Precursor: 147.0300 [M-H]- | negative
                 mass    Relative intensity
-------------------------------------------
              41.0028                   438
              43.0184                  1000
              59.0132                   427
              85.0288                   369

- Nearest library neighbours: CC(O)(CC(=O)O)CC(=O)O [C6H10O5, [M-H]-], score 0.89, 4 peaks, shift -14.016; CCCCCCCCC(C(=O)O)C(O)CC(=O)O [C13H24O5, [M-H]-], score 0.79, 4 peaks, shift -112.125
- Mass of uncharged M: 148.0372
- Elemental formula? C5H8O5
- Elemental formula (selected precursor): C5H7O5-
- What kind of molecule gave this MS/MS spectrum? Hydroxy acids and derivatives
- State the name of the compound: 3-HYDROXYGLUTARIC ACID
- Annotated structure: O=C(O)CC(O)CC(=O)O
- Which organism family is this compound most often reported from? Hominidae
- MS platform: Orbitrap ID-X
- Which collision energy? NCE 60
